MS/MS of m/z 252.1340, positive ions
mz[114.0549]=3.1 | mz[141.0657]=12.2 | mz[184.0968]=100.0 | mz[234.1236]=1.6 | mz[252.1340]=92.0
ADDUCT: [M+H]+
CANDIDATE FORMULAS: C10H19F2N3S (-0.2 ppm), C12H17N3O3 (-1.1 ppm), C7H18ClN7O (+2.3 ppm)
FORMULA: C12H17N3O3
GROUPS: carboxylic acid; amide; pyrrolidine; imidazole
NAME: 2-{1-[3-(1H-imidazol-1-yl)propanoyl]pyrrolidin-2-yl}acetic acid
SMILES: O=C(O)CC1CCCN1C(=O)CCn1ccnc1
INSTRUMENT: Orbitrap ID-X
COLLISION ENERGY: NCE 20%
